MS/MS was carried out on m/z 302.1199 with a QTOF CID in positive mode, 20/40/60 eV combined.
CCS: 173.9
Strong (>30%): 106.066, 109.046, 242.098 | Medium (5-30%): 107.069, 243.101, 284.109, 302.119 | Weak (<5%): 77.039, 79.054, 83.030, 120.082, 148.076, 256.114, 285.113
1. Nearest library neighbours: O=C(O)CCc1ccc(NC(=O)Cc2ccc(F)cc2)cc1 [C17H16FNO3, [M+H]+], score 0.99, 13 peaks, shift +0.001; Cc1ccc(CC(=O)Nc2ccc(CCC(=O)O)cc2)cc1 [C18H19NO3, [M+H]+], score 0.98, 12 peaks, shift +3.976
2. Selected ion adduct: [M+H]+
3. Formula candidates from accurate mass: C11H22Cl2FN3O (+0.8 ppm), C11H18F3NO5 (-3.6 ppm), C17H16FNO3 (+4.0 ppm), C15H18F3NS (+4.7 ppm), C11H25Cl2N3S (-6.6 ppm); 38 CHNOPSFCl formulas within 10 ppm
4. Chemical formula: C17H16FNO3
5. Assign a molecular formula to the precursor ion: C17H17FNO3+
6. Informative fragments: 109.046 = fluorobenzyl
7. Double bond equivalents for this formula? 10
8. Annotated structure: O=C(O)CCc1ccc(NC(=O)Cc2cccc(F)c2)cc1
